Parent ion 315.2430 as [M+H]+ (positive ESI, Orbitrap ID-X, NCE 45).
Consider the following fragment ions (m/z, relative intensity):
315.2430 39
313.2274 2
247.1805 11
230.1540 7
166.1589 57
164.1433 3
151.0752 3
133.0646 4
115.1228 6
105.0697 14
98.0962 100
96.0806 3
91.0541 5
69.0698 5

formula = C20H30N2O
smiles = C1CC(CNC(=O)CCc2ccccc2)CCN1C1CCCC1
